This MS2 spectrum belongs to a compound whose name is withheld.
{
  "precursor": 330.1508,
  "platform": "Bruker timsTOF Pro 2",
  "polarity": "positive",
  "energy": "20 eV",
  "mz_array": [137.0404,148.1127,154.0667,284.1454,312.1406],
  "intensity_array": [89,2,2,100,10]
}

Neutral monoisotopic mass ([M+H]+): 330.1508 - 1.0073 = 329.1435 Da
formula_candidates=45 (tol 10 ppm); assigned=C19H20FNO3; error=+2.4 ppm; rdbe=10
Annotated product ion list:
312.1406 C19H19FNO2+, loss of water (H2O)
284.1454 C18H19FNO+, loss of formic acid (or H2O + CO) (CH2O2)
137.0404 C8H6FO+, loss of C11H15NO2
Fragments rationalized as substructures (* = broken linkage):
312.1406 *C(=O)C(CC)(CNC(=O)c1cccc(F)c1C)c1ccccc1
284.1454 *C(CC)(CNC(=O)c1cccc(F)c1C)c1ccccc1
137.0404 *C(=O)c1cccc(F)c1C
Spectrum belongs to 2-{[(3-fluoro-2-methylphenyl)formamido]methyl}-2-phenylbutanoic acid (C19H20FNO3); structure given as CCC(CNC(=O)c1cccc(F)c1C)(C(=O)O)c1ccccc1.
